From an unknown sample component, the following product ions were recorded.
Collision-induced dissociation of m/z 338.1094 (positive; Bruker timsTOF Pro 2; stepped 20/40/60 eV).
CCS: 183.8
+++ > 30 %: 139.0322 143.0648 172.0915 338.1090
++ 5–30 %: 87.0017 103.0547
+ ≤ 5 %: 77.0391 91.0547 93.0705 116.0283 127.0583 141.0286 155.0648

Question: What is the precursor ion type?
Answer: [M+H]+
Question: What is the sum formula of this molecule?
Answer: C16H20ClN3OS
Question: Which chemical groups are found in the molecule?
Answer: amide; benzene ring; aryl chloride
Question: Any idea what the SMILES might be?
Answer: c1c(CC(=O)NCc2nnc(C(C)(C)C)s2)ccc(C)c1Cl
